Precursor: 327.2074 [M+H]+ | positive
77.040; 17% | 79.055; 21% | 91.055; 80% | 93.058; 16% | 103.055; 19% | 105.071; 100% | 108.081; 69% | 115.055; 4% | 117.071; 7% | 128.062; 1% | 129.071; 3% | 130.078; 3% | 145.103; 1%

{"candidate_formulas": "C14H32Cl2N4 (-0.9 ppm), C20H26N2O2 (+2.1 ppm), C15H27ClN6 (+4.8 ppm), C13H31N2O5P (+9.4 ppm), C18H25F3N2 (+9.6 ppm); 27 CHNOPSFCl formulas within 10 ppm", "formula": "C20H26N2O2", "name": "2-[(3-hydroxy-2,2-dimethyl-1-phenylpropyl)amino]-N-(3-methylphenyl)acetamide", "smiles": "Cc1cccc(NC(=O)CNC(c2ccccc2)C(C)(C)CO)c1", "instrument": "Bruker timsTOF Pro 2", "collision_energy": "60 eV", "ccs": "180.7"}
